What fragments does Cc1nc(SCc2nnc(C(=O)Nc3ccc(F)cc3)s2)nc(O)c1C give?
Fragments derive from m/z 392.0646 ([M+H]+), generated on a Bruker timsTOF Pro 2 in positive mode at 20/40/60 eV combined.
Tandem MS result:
                mz  RelativeIntensity
            98.060                  6
           122.040                  7
           139.002                 37
           141.048                  7
           146.040                  7
           150.035                 15
           163.075                 22
           164.050                  5
           169.044                 81
           171.040                  5
           181.043                  5
           195.046                  6
           196.054                  5
           249.044                  7
           359.084                 10
           392.064                100
CCS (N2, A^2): 194.7
